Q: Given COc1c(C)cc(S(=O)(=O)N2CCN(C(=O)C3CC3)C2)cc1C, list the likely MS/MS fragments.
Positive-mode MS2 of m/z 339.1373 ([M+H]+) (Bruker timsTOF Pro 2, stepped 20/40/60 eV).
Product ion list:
strong (>30%): 271.1120 [C12H19N2O3S+] 112.0768 [C6H10NO+] 123.0928 [C7H11N2+] 105.0711 [C8H9+]
medium (5-30%): 199.0431 [C9H11O3S+] 339.1384 [C16H23N2O4S+] 135.0815 [C9H11O+] 79.0556 77.0398 [C6H5+] 91.0553 [C7H7+] 103.0552 [C8H7+] 163.0883 151.0766
weak (<5%): 253.1010 [C12H17N2O2S+] 183.0480 [C9H11O2S+] 167.0534 69.0348 [C4H5O+] 242.0844 [C11H16NO3S+] 107.0864 [C8H11+] 120.0577 [C8H8O+]
